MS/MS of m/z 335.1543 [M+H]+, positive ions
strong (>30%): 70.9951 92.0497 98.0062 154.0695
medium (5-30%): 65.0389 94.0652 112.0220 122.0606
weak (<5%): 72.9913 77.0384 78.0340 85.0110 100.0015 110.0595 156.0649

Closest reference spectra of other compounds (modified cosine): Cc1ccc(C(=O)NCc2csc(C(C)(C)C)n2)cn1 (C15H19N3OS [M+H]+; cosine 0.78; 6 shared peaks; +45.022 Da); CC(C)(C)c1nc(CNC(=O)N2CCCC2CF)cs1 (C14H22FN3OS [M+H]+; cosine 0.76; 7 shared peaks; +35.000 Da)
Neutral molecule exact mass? 334.1463
Formula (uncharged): C16H22N4O2S
Label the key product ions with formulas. 154.0695 C8H12NS+; 122.0606 C7H8NO+; 98.0062 C4H4NS+; 94.0652 C6H8N+; 92.0497 C6H6N+; 78.0340 C5H4N+
How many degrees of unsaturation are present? 8
Structural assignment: n1cccc(CNC(=O)NCc2csc(C(C)(C)C)n2)c1OC
Instrument: Bruker timsTOF Pro 2
Energy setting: 60 eV
Collision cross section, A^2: 179.8
